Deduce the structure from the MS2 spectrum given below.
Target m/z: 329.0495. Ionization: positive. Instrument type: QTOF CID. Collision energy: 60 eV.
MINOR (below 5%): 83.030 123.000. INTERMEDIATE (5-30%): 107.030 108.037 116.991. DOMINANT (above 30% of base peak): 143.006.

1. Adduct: [M+H]+
2. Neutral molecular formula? C17H10ClFN2O2
3. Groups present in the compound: benzene ring; furan; pyrimidine; aryl fluoride; aryl chloride
4. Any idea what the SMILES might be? c1(Cl)cc(F)ccc1Cn1cnc2c(oc3ccccc32)c1=O
